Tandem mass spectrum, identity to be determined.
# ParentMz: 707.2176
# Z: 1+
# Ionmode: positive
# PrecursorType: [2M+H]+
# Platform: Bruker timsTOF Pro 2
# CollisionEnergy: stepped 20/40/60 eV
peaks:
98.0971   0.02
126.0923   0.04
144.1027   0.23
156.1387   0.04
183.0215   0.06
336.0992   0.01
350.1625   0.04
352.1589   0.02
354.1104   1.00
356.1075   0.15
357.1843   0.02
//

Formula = C17H20ClNO5
Smiles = CC1CCC(C(=O)O)CN1C(=O)Cc1cc(Cl)c2c(c1)OCCO2
